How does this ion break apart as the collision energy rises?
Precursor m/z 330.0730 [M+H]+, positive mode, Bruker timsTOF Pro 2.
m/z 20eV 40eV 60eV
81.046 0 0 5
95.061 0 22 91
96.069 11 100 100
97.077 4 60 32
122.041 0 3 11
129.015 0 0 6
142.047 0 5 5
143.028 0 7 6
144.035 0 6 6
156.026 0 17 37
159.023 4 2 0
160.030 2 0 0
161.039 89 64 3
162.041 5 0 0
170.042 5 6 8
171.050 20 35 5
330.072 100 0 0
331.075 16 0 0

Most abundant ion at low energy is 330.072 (C13H14F2N3O3S+); at high energy it is 96.069 (C5H8N2+).
FRAGMENTS	156.026 C7H4F2NO+; 97.077 C5H9N2+; 96.069 C5H8N2+
FORMULA	C13H13F2N3O3S
SMILES	Cc1c(S(=O)(=O)N2CCOc3c2ccc(F)c3F)cnn1C
